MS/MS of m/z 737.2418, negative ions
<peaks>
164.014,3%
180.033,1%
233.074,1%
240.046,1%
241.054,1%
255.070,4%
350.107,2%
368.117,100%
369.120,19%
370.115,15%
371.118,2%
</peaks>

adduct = [2M-H]-
formula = C20H20ClN3O2
smiles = c12cc(Cl)ccc1n(Cc1ccccc1)c(CN1CCCC1C(=O)O)n2
instrument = Bruker timsTOF Pro 2
collision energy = 20/40/60 eV combined
ccs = 271.2
